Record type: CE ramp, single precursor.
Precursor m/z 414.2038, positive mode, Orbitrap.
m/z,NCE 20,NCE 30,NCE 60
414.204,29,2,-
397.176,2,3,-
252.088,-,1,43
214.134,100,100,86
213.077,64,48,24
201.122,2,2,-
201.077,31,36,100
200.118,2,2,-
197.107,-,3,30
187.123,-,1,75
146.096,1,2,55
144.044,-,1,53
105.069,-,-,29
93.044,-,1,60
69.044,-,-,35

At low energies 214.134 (C13H16N3+) dominates the spectrum; 201.077 (C10H9N4O+) does so at high energies.
1. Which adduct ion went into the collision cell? [M+H]+
2. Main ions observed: 214.134 C13H16N3+, 213.077 C11H9N4O+, 201.077 C10H9N4O+, 197.107 C13H13N2+, 187.123 C12H15N2+, 105.069 C8H9+, 93.044 C5H5N2+
3. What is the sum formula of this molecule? C23H23N7O
4. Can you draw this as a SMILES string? Cc1ccc(C)c(-n2ncc(NCc3nnc4n(C)c(=O)c5ccccc5n34)c2C)c1
